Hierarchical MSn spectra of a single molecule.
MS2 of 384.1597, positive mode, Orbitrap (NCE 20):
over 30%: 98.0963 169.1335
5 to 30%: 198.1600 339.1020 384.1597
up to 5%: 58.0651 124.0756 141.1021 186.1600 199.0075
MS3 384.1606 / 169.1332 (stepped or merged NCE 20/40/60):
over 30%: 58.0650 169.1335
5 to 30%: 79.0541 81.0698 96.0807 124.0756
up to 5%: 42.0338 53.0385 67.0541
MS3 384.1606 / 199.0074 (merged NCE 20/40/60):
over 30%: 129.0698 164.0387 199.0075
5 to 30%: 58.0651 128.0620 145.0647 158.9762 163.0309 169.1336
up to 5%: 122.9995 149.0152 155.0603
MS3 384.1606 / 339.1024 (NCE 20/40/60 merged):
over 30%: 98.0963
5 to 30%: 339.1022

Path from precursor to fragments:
C19H28Cl2N3O+, minus C10H11Cl2N gives C9H17N2O+
C19H28Cl2N3O+, minus C9H19N3O gives C10H9Cl2+
C19H28Cl2N3O+, minus C2H7N gives C17H21Cl2N2O+
ADDUCT	[M+H]+
FORMULA	C19H27Cl2N3O
SMILES	CN(C)CC1CCN(C(=O)NCC2CC2c2ccc(Cl)cc2Cl)CC1
